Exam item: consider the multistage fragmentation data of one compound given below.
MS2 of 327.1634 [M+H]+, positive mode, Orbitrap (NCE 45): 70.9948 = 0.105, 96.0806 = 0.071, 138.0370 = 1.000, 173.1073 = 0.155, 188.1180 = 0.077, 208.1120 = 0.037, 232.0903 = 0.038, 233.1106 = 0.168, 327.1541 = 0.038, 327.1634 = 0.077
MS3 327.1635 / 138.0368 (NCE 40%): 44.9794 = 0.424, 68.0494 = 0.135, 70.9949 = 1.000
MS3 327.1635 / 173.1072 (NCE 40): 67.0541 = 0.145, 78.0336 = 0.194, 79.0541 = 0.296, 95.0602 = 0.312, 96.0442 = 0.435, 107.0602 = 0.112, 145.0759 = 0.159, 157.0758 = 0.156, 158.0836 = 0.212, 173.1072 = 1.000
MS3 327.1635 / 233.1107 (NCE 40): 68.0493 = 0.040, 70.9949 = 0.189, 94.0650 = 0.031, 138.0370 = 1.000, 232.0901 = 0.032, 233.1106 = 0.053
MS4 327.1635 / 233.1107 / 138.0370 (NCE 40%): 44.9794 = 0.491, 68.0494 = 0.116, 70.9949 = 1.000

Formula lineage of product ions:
C18H23N4S+, minus C11H15N3 gives C7H8NS+
C18H23N4S+, minus C7H10N2S gives C11H13N2+
C18H23N4S+, minus C5H6N2 gives C13H17N2S+, minus C6H9N gives C7H8NS+
1. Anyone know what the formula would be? C18H22N4S
2. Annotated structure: c1ccc(N2CC3CCN(Cc4csc(C5CC5)n4)C3C2)nc1
3. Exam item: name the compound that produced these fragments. 2-{1-[(2-cyclopropyl-1,3-thiazol-4-yl)methyl]-octahydropyrrolo[2,3-c]pyrrol-5-yl}pyridine
